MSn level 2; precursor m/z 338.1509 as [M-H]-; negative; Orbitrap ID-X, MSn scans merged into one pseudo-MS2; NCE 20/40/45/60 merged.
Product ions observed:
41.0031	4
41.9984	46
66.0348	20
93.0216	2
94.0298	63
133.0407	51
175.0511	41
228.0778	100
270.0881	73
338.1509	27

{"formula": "C19H21N3O3", "smiles": "CC(=O)Nc1cccc(NC(=O)c2ccnc(OC3CCCC3)c2)c1"}
